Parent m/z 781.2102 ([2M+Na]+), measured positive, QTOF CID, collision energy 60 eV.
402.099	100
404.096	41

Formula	C18H19ClFN3O3
Fragments	402.099 C18H19ClFN3NaO3+
